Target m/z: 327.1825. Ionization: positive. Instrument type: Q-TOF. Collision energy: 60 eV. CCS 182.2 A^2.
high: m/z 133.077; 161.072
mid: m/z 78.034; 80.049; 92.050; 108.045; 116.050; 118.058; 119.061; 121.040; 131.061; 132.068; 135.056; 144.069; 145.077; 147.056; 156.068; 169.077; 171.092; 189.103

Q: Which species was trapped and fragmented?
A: [M+H]+
Q: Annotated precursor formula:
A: C18H23N4O2+
Q: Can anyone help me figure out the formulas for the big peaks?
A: 171.092 C11H11N2+; 161.072 C9H9N2O+; 147.056 C8H7N2O+; 133.077 C8H9N2+; 131.061 C8H7N2+; 116.050 C8H6N+; 92.050 C6H6N+; 78.034 C5H4N+
Q: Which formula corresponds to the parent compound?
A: C18H22N4O2
Q: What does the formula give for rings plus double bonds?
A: 10
Q: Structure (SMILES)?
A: n1cc(C)cc(NC(=O)c2cccnc2N2CCCCC2)c1OC
